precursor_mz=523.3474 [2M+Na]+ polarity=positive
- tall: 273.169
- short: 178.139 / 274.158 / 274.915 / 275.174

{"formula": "C13H22N4O", "fragments": "273.169 C13H22N4NaO+", "rdbe": "5", "instrument": "Bruker timsTOF Pro 2", "collision_energy": "40 eV", "ccs": "214.3"}
